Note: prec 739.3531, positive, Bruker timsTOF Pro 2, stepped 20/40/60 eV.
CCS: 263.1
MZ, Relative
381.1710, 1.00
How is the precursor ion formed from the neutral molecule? [2M+Na]+
Determine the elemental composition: C19H23FN4O2
